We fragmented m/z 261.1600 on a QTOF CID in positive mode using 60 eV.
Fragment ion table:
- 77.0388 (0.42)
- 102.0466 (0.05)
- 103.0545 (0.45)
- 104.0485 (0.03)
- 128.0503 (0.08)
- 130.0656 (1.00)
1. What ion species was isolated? [M+H]+
2. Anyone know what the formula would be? C15H20N2O2
3. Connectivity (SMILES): CC(C)C(O)C(=O)N(C)Cc1cccc2[nH]ccc12
